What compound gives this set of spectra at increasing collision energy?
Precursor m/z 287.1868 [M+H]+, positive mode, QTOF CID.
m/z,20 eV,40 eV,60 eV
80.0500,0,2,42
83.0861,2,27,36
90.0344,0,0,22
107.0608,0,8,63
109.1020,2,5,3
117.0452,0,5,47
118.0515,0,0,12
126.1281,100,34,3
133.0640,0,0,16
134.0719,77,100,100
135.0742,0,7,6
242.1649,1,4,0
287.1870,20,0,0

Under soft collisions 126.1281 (C8H16N+) leads; under hard collisions 134.0719 (C7H8N3+) leads.
1. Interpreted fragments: 134.0719 C7H8N3+; 133.0640 C9H9O+; 126.1281 C8H16N+; 117.0452 C7H5N2+; 107.0608 C6H7N2+; 83.0861 C6H11+; 80.0500 C5H6N+
2. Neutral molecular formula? C16H22N4O
3. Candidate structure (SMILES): C(N)(CC1CCCCC1)C(=O)Nc1ccc2c[nH]nc2c1
